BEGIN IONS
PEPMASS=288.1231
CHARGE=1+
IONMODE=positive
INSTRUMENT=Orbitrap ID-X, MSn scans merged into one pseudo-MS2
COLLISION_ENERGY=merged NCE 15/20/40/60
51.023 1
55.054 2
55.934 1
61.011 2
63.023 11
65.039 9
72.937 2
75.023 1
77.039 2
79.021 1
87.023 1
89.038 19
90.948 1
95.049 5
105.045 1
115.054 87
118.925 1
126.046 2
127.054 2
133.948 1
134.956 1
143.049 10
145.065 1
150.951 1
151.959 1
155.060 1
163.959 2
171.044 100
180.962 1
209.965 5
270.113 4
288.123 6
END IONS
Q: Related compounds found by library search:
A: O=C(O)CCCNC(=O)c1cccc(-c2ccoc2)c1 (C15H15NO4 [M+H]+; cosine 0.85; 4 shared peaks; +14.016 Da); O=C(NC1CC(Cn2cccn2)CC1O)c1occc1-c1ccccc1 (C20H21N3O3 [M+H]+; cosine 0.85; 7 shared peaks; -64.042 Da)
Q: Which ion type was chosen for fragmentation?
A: [M+H]+
Q: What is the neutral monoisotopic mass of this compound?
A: 287.1158
Q: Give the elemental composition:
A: C16H17NO4
Q: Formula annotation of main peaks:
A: 270.113 C16H16NO3+; 171.044 C11H7O2+; 143.049 C10H7O+; 115.054 C9H7+; 65.039 C5H5+; 63.023 C5H3+
Q: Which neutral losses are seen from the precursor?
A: H2O (water) to 270.113
Q: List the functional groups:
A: carboxylic acid; amide; benzene ring; furan
Q: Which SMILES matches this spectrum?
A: O=C(O)CCCCNC(=O)c1occc1-c1ccccc1
